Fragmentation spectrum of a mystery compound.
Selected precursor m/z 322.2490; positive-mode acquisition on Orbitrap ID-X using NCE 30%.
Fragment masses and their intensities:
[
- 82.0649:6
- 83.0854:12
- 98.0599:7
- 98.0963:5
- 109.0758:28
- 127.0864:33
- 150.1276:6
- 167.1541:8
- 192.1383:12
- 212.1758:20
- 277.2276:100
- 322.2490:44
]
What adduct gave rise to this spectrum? [M+H]+. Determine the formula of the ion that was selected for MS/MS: C18H32N3O2+. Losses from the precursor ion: CH3NO (formamide (or NH3 + CO)) to 277.2276. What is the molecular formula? C18H31N3O2. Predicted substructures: amide; tertiary amine; piperidine. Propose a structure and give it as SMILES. NC(=O)C1(N2CCCCC2)CCN(C(=O)C2CCCCC2)CC1. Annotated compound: 1'-(cyclohexylcarbonyl)-1,4'-bipiperidine-4'-carboxamide.
